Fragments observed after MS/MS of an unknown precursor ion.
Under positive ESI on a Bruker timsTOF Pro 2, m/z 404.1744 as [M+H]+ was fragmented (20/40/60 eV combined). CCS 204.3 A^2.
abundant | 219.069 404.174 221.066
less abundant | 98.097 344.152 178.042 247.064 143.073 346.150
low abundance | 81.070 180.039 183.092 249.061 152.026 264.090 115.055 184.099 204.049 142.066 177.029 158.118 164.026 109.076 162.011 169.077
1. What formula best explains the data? C21H26ClN3O3
2. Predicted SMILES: COC(=O)C1(NC(=O)Cc2c(C)nn(-c3ccc(Cl)cc3)c2C)CCCCC1
3. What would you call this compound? methyl 1-{2-[1-(4-chlorophenyl)-3,5-dimethyl-1H-pyrazol-4-yl]acetamido}cyclohexane-1-carboxylate
